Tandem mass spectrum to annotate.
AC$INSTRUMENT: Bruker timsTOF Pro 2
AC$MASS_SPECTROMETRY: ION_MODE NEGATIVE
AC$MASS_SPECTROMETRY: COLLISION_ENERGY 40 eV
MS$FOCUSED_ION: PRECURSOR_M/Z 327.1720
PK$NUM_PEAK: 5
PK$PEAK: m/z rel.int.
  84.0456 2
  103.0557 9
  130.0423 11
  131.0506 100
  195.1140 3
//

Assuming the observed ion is [M-H]-, M is 327.1720 + 1.0073 = 328.1793 Da.
38 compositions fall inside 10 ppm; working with C19H24N2O3 (+1.8 ppm; RDBE 9).
Proposed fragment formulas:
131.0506 C9H7O-, loss of C10H16N2O2
130.0423 C9H6O-, loss of C10H17N2O2
103.0557 C8H7-, loss of C11H16N2O3
Pieces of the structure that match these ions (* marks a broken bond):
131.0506 *C1CCc2c(O)cccc21
This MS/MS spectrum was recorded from O=C(NC1CCc2c(O)cccc21)C1CCN(C(=O)C2CC2)CC1, which has the formula C19H24N2O3.
